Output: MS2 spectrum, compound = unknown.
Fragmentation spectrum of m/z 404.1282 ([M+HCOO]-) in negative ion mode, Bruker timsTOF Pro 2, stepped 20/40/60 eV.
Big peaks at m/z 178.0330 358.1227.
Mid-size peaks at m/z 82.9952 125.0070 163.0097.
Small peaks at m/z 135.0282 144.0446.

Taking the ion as [M+HCOO]-, the neutral mass is 404.1282 - 44.9982 = 359.1300 Da.
Of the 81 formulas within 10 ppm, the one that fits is C18H21N3O3S (-1.0 ppm, RDBE 10).
Top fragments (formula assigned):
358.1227 C18H20N3O3S-, loss of formic acid from the adduct (CH2O2)
178.0330 C9H8NOS-, loss of C10H14N2O4
163.0097 C8H5NOS-, loss of C11H17N2O4
82.9952 C4H3S-, loss of C15H19N3O5
Explained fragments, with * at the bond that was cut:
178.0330 *Cc1nc(-c2ccsc2)oc1C
163.0097 *c1nc(-c2ccsc2)oc1C
82.9952 *c1ccsc1
Record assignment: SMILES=Cc1oc(-c2ccsc2)nc1CC(=O)N1CC(NC(=O)C2CCC2)C1; formula=C18H21N3O3S
